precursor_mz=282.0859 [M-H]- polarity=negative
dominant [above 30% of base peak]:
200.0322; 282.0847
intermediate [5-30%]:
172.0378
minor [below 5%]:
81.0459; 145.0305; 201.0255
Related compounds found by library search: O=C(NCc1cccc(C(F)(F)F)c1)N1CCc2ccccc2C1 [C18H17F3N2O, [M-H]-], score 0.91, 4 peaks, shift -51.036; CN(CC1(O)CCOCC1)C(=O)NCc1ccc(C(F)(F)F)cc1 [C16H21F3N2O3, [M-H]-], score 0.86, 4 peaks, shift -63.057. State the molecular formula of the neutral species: C13H12F3N3O. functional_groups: amide; benzene ring; pyrazole; trifluoromethyl. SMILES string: Cn1nccc1C(=O)NCc1ccc(C(F)(F)F)cc1. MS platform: Bruker timsTOF Pro 2. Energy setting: 20 eV. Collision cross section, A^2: 184.6.
